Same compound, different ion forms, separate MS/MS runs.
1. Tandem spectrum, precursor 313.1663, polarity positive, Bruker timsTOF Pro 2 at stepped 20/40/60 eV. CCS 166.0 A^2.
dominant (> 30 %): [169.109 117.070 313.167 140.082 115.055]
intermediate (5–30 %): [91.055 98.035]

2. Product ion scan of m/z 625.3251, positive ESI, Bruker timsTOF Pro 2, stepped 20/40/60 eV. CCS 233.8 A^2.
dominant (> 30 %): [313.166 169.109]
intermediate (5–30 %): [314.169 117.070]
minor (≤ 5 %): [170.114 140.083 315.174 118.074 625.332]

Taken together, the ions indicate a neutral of 312.1590 from 313.1663 as [M+H]+; 312.1589 from 625.3251 as [2M+H]+.
Write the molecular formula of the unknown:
C17H20N4O2
Fragment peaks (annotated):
from the [M+H]+ precursor, 169.109 C7H13N4O+; 140.082 C6H10N3O+; 117.070 C9H9+; 115.055 C9H7+; 91.055 C7H7+
Report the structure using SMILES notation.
O=C(C1Cc2ccccc2C1)N1CCCC(c2nc(=O)[nH][nH]2)C1
